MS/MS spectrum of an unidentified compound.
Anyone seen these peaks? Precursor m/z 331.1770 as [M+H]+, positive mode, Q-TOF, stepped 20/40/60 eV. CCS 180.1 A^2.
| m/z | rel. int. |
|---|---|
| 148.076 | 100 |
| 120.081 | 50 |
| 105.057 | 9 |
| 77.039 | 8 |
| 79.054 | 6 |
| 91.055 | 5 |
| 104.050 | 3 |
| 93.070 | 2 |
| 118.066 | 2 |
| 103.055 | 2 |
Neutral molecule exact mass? 330.1692. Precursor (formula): C17H23N4O3+. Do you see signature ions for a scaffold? 77.039 = phenyl. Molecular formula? C17H22N4O3. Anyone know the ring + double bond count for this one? 9. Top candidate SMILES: Cc1noc(C2(NC(=O)c3cccc(N(C)C)c3)CCOCC2)n1.
